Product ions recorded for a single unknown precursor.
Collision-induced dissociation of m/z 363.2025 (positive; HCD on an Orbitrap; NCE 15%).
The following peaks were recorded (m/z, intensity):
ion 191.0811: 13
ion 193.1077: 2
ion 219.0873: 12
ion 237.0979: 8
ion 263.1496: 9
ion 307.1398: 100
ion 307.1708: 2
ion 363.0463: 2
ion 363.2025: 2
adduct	[M+H]+
neutral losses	C4H8 (butene) to 307.1398; C5H8O2 (a Boc group, as isobutene + CO2) to 263.1496
formula	C18H26N4O4
smiles	C(=O)(OC(C)(C)C)N1CC(NC(=O)c2cccnc2NC(=O)C(C)C)C1
